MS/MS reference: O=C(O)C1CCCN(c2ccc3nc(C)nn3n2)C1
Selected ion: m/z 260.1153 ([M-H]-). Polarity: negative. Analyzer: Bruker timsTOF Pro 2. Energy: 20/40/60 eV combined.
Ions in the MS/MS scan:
133.0521, 9; 148.0629, 6
161.0703, 3; 216.1257, 100
260.1154, 22
Ion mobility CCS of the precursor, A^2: 165.6
